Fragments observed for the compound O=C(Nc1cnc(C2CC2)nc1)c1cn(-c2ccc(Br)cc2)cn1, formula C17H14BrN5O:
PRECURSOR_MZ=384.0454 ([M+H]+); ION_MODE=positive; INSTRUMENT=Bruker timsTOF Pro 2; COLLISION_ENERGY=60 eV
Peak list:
ProductMz: 115.043, 117.058, 134.036, 136.051, 142.053, 144.069, 162.066, 170.048, 181.960, 193.960, 222.987, 248.966
Rel. Int.: 0.17, 0.84, 0.51, 0.29, 0.70, 0.69, 0.83, 0.39, 0.28, 0.40, 0.35, 1.00
Collision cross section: 192.3
